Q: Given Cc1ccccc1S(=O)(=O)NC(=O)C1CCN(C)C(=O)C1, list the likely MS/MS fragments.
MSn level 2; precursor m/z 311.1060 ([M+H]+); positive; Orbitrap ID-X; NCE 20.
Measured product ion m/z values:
+++ [> 30 %]: 140.0703
++ [5–30 %]: 139.0863, 112.0753
+ [≤ 5 %]: 311.1062
